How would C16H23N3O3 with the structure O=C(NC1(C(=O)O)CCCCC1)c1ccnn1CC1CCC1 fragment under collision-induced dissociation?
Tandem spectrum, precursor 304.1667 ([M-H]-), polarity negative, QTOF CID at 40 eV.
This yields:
strong (>30%): 108.081 [C7H10N-]
medium (5-30%): 258.162 [C15H20N3O-] 135.092 [C8H11N2-] 67.029 [C3H3N2-]
weak (<5%): 232.146 [C13H18N3O-] 125.060 [C7H9O2-] 124.076 [C7H10NO-]
